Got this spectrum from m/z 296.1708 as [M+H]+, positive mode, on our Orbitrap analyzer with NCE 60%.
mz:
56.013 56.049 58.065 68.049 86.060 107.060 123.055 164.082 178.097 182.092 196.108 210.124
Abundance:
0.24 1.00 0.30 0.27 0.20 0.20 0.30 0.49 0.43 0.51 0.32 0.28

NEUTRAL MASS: 295.1644
PRECURSOR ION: C13H22N5O3+
FRAGMENTS: 210.124 C10H16N3O2+, 196.108 C9H14N3O2+, 182.092 C8H12N3O2+, 178.097 C9H12N3O+, 164.082 C8H10N3O+, 123.055 C6H7N2O+, 58.065 C3H8N+, 56.049 C3H6N+
FORMULA: C13H21N5O3
RDBE: 6
GROUPS: methoxy, aniline nitrogen, urea, pyrimidine
SMILES: COCc1nc(OC)cc(N2CCCN(C(N)=O)CC2)n1
